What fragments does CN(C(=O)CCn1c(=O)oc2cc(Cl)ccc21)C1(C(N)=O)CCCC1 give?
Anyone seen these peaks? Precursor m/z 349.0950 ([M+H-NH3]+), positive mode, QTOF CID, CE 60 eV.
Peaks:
mz[75.0231]=25 (C6H3+) | mz[98.0966]=999 (C6H12N+) | mz[102.0343]=88 (C7H4N+) | mz[111.0001]=302 | mz[138.0110]=154 (C7H5ClN+) | mz[152.1077]=35 (C9H14NO+) | mz[170.0008]=54 (C7H5ClNO2+) | mz[182.0011]=187 (C8H5ClNO2+)
